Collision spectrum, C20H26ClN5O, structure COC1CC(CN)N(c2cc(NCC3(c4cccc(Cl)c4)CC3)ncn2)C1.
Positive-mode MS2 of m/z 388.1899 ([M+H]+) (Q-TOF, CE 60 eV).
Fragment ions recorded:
123.0673[222] "C5H7N4+" / 125.0157[282] "C7H6Cl+" / 129.0705[396] "C10H9+" / 130.0780[592] "C10H10+" / 135.0672[683] "C6H7N4+" / 137.0157[362] "C8H6Cl+" / 148.0875[313] "C8H10N3+" / 151.0621[307] / 175.0988[492] / 180.1138[940] "C9H14N3O+" / 207.1253[1000] / 299.1072[378] "C16H16ClN4+"
